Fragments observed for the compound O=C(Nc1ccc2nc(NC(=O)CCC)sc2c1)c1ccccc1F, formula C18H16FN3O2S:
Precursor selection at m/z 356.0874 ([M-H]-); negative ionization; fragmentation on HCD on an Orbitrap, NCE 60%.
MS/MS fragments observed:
41.998 <0.169> 136.010 <0.137> 164.004 <0.493> 206.047 <0.231> 212.017 <0.146> 239.028 <0.472> 259.034 <1.000>
